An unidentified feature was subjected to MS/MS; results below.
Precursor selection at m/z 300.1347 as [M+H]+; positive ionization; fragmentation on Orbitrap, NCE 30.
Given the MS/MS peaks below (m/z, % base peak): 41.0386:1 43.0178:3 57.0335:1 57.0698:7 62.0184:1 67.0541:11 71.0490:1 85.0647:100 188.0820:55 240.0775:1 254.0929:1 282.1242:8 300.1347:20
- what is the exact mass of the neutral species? 299.1270
- formula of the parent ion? C16H18N3O3+
- Determine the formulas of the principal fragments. 282.1242 C16H16N3O2+, 188.0820 C10H10N3O+, 85.0647 C5H9O+, 67.0541 C5H7+, 57.0698 C4H9+
- Assign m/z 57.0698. C4H9+
- What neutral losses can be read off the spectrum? H2O (water) to 282.1242
- Characteristic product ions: 57.0698 = butyl cation
- Chemical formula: C16H17N3O3
- Calc. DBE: 10
- Functional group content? amide, benzene ring, pyrimidine
- Compound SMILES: O=C(Nc1ncc(Oc2ccccc2)cn1)C1CCCCO1
